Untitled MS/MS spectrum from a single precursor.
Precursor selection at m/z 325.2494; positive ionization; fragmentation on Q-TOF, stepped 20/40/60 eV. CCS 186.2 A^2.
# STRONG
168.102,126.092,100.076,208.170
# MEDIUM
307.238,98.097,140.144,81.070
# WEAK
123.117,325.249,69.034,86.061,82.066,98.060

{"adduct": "[M+H]+", "formula": "C18H32N2O3", "smiles": "CC(CC(=O)NCC1(O)CCCC(C)(C)C1)N1CCCCC1=O"}
